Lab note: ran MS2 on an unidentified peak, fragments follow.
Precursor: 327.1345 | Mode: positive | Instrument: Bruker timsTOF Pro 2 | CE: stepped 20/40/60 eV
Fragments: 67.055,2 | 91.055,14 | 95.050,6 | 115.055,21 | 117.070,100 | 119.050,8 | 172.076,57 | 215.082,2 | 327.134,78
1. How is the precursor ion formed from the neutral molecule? [M+H]+
2. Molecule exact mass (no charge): 326.1267
3. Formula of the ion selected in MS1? C18H19N2O4+
4. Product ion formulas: 172.076 C11H10NO+, 95.050 C6H7O+, 91.055 C7H7+
5. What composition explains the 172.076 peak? C11H10NO+
6. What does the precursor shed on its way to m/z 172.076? C7H9NO3
7. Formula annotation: C18H18N2O4
8. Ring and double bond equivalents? 11
9. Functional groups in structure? imide, carbamate, benzene ring
10. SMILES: Cc1ccc(-c2cnc(CN3C(=O)OC4(CCCC4)C3=O)o2)cc1
11. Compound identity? 3-{[5-(4-methylphenyl)-1,3-oxazol-2-yl]methyl}-1-oxa-3-azaspiro[4.4]nonane-2,4-dione
